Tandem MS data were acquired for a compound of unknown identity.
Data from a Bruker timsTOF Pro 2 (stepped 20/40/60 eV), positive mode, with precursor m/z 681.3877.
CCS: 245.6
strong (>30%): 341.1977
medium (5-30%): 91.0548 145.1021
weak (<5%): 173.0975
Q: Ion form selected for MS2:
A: [2M+H]+
Q: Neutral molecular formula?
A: C19H24N4O2
Q: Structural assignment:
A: C1(Cc2ccccc2)(C(=O)N2CCC(O)(Cn3ccnn3)C2)CCC1
Q: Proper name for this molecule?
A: 1-(1-benzylcyclobutanecarbonyl)-3-[(1H-1,2,3-triazol-1-yl)methyl]pyrrolidin-3-ol
